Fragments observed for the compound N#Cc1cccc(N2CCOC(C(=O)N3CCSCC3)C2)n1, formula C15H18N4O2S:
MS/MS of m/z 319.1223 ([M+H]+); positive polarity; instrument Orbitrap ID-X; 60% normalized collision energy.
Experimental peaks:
# Strong (over 30%)
132.0557,160.0870,188.0820
# Medium (5 to 30%)
121.0396,144.0557,146.0713,159.0791,170.0714
